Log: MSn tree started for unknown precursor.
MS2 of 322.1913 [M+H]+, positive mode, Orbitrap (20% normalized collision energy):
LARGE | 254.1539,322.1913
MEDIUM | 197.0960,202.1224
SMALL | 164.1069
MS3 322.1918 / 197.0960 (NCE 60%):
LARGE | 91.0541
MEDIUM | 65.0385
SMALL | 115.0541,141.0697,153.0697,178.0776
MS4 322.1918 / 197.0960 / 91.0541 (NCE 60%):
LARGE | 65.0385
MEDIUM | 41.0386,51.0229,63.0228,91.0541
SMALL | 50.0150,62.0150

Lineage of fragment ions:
C20H24N3O+, minus C6H11N3 gives C14H13O+, minus C7H6O gives C7H7+
Which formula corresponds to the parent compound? C20H23N3O
What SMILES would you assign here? C(CCNCc1cccc(OCc2ccccc2)c1)n1ccnc1
